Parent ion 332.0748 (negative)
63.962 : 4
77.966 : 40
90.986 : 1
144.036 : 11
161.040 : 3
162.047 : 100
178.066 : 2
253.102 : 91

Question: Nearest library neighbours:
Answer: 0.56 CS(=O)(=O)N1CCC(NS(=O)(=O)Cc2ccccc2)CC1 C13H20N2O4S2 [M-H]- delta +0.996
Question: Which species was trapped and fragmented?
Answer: [M-H]-
Question: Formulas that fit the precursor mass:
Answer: C12H19N3O4S2 (+1.1 ppm), C12H14ClF2N5O2 (+5.0 ppm), C15H21ClFNS2 (+9.8 ppm); 78 CHNOPSFCl formulas within 10 ppm
Question: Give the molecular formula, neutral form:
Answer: C12H19N3O4S2
Question: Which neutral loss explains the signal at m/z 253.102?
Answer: HNO2S
Question: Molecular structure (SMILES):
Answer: NS(=O)(=O)N1CCC(NS(=O)(=O)Cc2ccccc2)CC1
Question: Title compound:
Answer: 4-(phenylmethanesulfonamido)piperidine-1-sulfonamide
Question: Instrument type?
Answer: Bruker timsTOF Pro 2
Question: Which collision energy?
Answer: 40 eV
Question: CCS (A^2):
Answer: 170.2
